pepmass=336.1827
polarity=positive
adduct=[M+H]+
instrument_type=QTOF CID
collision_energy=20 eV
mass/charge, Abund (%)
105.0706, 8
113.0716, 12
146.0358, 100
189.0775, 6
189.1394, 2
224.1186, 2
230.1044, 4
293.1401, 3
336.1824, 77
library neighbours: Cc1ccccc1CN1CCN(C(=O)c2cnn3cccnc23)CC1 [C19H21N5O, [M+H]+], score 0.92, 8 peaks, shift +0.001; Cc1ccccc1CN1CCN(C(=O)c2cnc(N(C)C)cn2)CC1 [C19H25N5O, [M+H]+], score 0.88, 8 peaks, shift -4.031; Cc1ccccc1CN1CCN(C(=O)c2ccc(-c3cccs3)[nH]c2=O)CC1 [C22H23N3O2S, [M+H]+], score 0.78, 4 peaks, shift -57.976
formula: C19H21N5O
fragments: 146.0358 C7H4N3O+; 113.0716 C5H9N2O+; 105.0706 C8H9+
smiles: Cc1cccc(CN2CCN(C(=O)c3cnn4cccnc34)CC2)c1
